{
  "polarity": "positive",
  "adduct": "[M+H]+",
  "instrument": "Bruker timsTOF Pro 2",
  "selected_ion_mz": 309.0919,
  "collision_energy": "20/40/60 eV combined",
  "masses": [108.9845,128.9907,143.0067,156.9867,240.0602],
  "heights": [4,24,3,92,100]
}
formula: C14H14ClFN4O
smiles: O=C(c1ccc(F)cc1Cl)N1CCCC1Cn1ccnn1
